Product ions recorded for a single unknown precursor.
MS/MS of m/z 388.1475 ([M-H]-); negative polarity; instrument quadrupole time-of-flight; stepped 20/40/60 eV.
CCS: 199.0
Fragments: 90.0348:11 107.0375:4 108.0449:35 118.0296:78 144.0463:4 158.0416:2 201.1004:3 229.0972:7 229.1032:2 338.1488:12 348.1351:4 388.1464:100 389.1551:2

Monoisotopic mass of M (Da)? 389.1551. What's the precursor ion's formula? C20H20F2N3O3-. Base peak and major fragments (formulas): 118.0296 C7H4NO-; 108.0449 C6H6NO-; 90.0348 C6H4N-. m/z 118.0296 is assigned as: C7H4NO-. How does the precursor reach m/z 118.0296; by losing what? C13H16F2N2O2. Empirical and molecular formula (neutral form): C20H21F2N3O3. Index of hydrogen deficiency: 11. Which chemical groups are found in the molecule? amide, lactam, aniline nitrogen, benzene ring. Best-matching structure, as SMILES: CC(Nc1cccc(N2CCCC2=O)c1)C(=O)Nc1ccccc1OC(F)F.
